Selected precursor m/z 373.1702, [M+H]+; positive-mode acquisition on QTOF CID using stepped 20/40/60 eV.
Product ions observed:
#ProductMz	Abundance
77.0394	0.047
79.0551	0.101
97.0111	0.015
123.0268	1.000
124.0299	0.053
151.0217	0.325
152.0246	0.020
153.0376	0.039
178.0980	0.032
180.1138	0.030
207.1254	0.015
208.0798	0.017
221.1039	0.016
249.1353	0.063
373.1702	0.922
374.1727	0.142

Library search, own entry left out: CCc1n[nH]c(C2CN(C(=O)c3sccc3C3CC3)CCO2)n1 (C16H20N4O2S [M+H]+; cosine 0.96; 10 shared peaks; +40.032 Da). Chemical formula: C19H24N4O2S. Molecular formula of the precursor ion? C19H25N4O2S+. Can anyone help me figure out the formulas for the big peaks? 249.1353 C12H17N4O2+, 180.1138 C9H14N3O+, 178.0980 C9H12N3O+, 153.0376 C8H9OS+, 151.0217 C8H7OS+, 123.0268 C7H7S+. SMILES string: CCOc1ccnc(N2CCCN(C(=O)c3sccc3C3CC3)CC2)n1.
